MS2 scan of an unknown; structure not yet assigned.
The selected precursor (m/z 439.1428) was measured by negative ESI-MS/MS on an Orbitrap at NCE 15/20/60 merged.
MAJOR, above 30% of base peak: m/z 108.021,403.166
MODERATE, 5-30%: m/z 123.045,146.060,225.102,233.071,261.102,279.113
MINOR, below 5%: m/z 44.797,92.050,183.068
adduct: [M+Cl]-
precursor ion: C24H24ClN2O4-
formula: C24H24N2O4
groups: amide; methoxy; benzene ring
smiles: COc1ccc(OC(C)C(=O)Nc2ccccc2C(=O)NCc2ccccc2)cc1
name: N-benzyl-2-{[2-(4-methoxyphenoxy)propanoyl]amino}benzamide
